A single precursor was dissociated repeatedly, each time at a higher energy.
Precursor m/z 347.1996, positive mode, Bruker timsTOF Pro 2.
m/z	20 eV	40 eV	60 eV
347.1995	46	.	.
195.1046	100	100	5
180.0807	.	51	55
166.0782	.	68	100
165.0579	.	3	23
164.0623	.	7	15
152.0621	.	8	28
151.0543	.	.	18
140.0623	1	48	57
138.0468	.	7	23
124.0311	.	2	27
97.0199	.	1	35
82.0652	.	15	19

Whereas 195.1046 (C9H12FN4+) is the most intense fragment under gentle conditions, 166.0782 (C8H9FN3+) prevails under harsh ones.
{"adduct": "[M+H]+", "formula": "C17H23FN6O", "smiles": "Cn1nccc1C1OCCC1CN1CCN(c2ncc(F)cn2)CC1"}
